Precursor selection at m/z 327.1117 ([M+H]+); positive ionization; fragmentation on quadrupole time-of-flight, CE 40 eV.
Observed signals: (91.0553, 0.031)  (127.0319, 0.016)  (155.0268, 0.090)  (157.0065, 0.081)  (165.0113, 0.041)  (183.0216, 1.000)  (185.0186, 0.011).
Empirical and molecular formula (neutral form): C15H19ClN2O4. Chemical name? 1-[(8-chloro-2,3-dihydro-1,4-benzodioxin-6-yl)methyl]-3-hydroxypiperidine-3-carboxamide. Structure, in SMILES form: C1COc2cc(CN3CCCC(O)(C(N)=O)C3)cc(Cl)c2O1.
